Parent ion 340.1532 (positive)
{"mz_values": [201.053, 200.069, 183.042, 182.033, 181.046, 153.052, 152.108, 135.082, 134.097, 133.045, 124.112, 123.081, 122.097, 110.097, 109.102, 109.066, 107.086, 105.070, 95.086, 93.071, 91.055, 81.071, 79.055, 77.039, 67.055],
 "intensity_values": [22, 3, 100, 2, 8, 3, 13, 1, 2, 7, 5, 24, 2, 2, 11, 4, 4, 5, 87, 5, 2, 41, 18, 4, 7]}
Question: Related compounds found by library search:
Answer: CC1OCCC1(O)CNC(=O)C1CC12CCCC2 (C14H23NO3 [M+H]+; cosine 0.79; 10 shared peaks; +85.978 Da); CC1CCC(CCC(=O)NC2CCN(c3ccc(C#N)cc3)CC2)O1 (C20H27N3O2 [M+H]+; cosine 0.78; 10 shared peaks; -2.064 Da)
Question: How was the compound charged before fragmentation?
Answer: [M+H]+
Question: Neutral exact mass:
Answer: 339.1446
Question: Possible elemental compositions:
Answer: C15H21F4NO3 (+0.5 ppm), C15H22ClN5O2 (-0.8 ppm), C18H23F2NOS (-2.7 ppm), C18H20F3NO2 (+3.9 ppm), C14H27FNO3PS (+7.6 ppm); 44 CHNOPSFCl formulas within 10 ppm
Question: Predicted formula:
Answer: C18H20F3NO2
Question: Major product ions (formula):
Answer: 183.042 C10H6F3+; 123.081 C8H11O+; 109.102 C8H13+; 95.086 C7H11+; 81.071 C6H9+
Question: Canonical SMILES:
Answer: O=C(CC1CCCCC1O)NCC#Cc1ccc(C(F)(F)F)cc1
Question: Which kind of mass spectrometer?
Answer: Bruker timsTOF Pro 2
Question: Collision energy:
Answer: 40 eV
Question: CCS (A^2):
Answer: 192.5
